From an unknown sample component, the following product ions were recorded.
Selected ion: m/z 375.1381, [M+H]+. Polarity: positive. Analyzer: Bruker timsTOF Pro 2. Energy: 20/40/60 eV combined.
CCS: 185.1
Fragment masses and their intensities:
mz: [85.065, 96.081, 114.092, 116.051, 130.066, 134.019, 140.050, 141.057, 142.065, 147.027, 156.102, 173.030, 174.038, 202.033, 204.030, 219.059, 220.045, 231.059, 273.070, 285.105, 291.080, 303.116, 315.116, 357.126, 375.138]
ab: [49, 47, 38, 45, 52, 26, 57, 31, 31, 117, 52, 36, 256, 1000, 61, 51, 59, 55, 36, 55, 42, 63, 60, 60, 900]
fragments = 303.116 C16H19N2O2S+; 202.033 C11H8NOS+; 174.038 C10H8NS+
formula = C19H22N2O4S
rdbe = 10
smiles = Cc1ccccc1-c1nc(C(=O)N(CCC(=O)O)CC2CCCO2)cs1
